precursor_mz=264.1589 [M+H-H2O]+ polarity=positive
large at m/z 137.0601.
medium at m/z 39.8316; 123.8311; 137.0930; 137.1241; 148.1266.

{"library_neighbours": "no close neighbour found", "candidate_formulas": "C10H24ClN5O2 (+1.2 ppm), C15H23NO4 (-1.8 ppm), C16H24FNS (+3.0 ppm), C11H19N7O2 (+7.7 ppm); 13 CHNOPSFCl formulas within 10 ppm", "formula": "C15H23NO4", "fragments": "137.0601 C8H9O2+", "smiles": "CCc1cc(C)c(C(=O)NCC(CC)(CC)C(=O)O)o1", "instrument": "Bruker timsTOF Pro 2", "collision_energy": "40 eV"}
